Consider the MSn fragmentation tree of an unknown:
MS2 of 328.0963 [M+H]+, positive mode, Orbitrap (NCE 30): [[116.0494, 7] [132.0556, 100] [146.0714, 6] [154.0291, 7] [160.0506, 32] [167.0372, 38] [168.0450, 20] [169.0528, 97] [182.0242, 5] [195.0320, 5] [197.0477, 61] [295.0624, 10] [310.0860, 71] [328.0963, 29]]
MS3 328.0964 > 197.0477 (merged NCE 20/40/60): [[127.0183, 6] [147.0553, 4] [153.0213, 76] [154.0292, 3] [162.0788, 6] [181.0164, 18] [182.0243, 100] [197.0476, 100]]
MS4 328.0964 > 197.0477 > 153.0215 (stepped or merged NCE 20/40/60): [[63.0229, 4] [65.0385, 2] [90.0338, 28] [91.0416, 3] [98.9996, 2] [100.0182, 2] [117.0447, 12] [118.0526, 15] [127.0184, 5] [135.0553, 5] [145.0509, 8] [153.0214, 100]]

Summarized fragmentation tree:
C16H15ClN5O+ -(C7H5N3)-> C9H10ClN2O+ -(C2H4O)-> C7H6ClN2+
{"formula": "C16H14ClN5O", "smiles": "CN(C)c1c(Cl)cccc1NC(=O)c1nnc2ccccc2n1"}
